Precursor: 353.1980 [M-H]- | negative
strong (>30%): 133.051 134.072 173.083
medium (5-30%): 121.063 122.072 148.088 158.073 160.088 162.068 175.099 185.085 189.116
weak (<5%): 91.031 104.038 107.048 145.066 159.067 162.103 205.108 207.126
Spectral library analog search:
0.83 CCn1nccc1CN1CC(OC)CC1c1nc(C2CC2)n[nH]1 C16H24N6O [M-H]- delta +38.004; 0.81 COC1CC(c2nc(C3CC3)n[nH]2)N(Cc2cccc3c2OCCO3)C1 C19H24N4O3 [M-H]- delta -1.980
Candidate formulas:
C20H26N4O2 (-0.8 ppm), C13H31N4O5P (+5.8 ppm), C10H27FN10OS (-6.0 ppm), C16H34O6S (-6.6 ppm); 37 CHNOPSFCl formulas within 10 ppm
Deduce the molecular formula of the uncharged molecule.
C20H26N4O2
Proposed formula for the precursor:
C20H25N4O2-
MS2 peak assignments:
173.083 C9H9N4-, 134.072 C7H8N3-, 133.051 C6H5N4-
Loss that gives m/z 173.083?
C11H16O2
Which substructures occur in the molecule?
methoxy, tertiary amine, benzene ring, pyrrolidine
Suggested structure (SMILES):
COC1CC(c2nc(C3CC3)n[nH]2)N(CCc2ccc3c(c2)CCO3)C1
Instrument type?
Bruker timsTOF Pro 2
Which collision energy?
60 eV
Collision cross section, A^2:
191.8
